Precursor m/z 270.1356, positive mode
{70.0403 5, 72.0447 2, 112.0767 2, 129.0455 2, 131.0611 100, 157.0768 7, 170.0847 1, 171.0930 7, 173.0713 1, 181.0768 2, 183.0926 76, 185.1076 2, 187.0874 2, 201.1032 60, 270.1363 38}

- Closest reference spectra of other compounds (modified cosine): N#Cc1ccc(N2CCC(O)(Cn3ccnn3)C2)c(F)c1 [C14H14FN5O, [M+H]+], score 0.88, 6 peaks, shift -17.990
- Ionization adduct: [M+H]+
- Chemical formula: C14H15N5O
- MS2 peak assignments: 201.1032 C12H13N2O+; 183.0926 C12H11N2+; 131.0611 C8H7N2+
- Interpret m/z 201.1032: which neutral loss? C2H3N3
- Write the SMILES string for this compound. N#Cc1ccc(N2CCC(O)(Cn3ccnn3)C2)cc1
- Which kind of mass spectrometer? Bruker timsTOF Pro 2
- Collision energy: 20 eV
- Collision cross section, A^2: 174.2
